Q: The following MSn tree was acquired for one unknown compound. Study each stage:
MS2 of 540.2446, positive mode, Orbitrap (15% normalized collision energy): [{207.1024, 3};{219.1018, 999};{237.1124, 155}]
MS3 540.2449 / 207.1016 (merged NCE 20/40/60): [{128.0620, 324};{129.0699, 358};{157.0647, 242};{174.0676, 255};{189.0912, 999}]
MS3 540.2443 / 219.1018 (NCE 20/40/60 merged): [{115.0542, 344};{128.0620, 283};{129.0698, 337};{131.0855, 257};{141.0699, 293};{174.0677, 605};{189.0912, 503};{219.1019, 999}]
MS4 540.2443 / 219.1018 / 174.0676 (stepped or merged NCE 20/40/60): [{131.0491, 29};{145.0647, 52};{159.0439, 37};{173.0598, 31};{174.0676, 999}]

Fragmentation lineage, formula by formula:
C26H38NO11+, minus C14H23NO8 gives C12H15O3+
C26H38NO11+, minus C13H23NO8 gives C13H15O3+, minus C2H5O gives C11H10O2+
Adduct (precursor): [M+NH4]+. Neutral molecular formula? C26H34O11. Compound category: Lignan glycosides. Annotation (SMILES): COc1cc(C2c3cc(O)c(OC)cc3CC(CO)C2COC2OC(CO)C(O)C(O)C2O)ccc1O. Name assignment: Isolariciresinol 9'-O-glucoside. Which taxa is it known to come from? Sedum sarmentosum, Eucalyptus globulus and others.
